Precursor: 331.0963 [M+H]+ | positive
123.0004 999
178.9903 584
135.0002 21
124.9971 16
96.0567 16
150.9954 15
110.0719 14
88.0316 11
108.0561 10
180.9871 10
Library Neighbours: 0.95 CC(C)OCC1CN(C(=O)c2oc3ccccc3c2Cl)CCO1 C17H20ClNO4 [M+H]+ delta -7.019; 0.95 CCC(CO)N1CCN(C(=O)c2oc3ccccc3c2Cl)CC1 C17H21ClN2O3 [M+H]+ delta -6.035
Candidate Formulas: C19H16F2OS (+0.1 ppm), C16H15ClN4O2 (+2.0 ppm), C12H8F2N10 (-3.4 ppm), C9H20ClFN6S2 (+8.1 ppm); 81 CHNOPSFCl formulas within 10 ppm
Formula: C16H15ClN4O2
Smiles: Clc1c(C(=O)N2CCN(c3ncc[nH]3)CC2)oc2ccccc12
Name: 1-(3-chloro-1-benzofuran-2-carbonyl)-4-(1H-imidazol-2-yl)piperazine
Instrument: Bruker timsTOF Pro 2
Collision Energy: 60 eV
Ccs: 173.1
